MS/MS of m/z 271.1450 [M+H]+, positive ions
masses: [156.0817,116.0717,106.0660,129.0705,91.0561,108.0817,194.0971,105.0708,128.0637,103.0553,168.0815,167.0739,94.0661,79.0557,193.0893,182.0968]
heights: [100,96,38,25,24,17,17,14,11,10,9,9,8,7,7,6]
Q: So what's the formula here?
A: C16H18N2O2
Q: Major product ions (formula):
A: 156.0817 C11H10N+; 116.0717 C5H10NO2+; 106.0660 C7H8N+
Q: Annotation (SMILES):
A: COCC(=O)N1CCn2cccc2C1c1ccccc1
Q: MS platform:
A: Bruker timsTOF Pro 2
Q: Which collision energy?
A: 40 eV
Q: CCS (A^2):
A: 162.3
